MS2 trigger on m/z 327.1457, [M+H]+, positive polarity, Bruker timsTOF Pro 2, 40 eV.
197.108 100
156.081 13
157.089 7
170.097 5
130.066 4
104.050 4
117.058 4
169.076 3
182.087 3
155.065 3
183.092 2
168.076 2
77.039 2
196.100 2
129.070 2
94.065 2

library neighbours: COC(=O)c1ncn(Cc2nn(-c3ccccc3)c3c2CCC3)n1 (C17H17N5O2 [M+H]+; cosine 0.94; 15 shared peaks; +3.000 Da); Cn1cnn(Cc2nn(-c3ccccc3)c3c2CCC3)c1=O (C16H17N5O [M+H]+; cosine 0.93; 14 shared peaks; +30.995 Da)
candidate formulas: C16H26Cl2F2 (+1.4 ppm), C17H18N4O3 (+1.6 ppm), C14H25ClF2N2S (-3.3 ppm), C10H23FN6OS2 (+7.8 ppm); 46 CHNOPSFCl formulas within 10 ppm
formula: C17H18N4O3
fragments: 197.108 C13H13N2+; 169.076 C11H9N2+; 104.050 C7H6N+
smiles: COCc1nn(Cc2nn(-c3ccccc3)c3c2CCC3)c(=O)o1
